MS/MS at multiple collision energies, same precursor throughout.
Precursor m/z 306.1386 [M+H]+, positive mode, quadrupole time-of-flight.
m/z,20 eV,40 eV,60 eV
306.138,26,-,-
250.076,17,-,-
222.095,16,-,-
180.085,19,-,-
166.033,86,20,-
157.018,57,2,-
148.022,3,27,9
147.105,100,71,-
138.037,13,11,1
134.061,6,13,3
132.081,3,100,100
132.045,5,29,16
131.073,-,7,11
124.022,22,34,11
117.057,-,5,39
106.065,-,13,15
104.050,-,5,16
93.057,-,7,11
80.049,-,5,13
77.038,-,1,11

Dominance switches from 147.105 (C10H13N+) to 132.081 (C9H10N+) across the collision energy range.
formula: C14H19N5OS
smiles: CCC(C)c1ccccc1NC(=O)CSc1nnnn1C
name: N-[2-(butan-2-yl)phenyl]-2-[(1-methyl-1H-1,2,3,4-tetrazol-5-yl)sulfanyl]acetamide
